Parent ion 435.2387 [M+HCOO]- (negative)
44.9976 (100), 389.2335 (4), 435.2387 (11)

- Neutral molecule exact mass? 390.2406
- Candidate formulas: C23H34O5 (-0.3 ppm), C17H35N4O4P (+2.3 ppm), C20H35FO6 (-3.3 ppm), C16H31F5N4O (-3.3 ppm); 18 CHNOPSFCl formulas within 5 ppm
- What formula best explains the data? C23H34O5
- Assign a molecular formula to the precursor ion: C24H35O7-
- Major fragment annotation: 389.2335 C23H33O5-, 44.9976 CHO2-
- State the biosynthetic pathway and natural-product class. Terpenoids; Steroids
- Name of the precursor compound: Periplogenin
- What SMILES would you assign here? CC12CCC(O)CC1(O)CCC1C2CCC2(C)C(C3=CC(=O)OC3)CCC12O
- Natural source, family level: Apocynaceae
- Which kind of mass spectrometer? Orbitrap ID-X
- Collision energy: NCE 20%
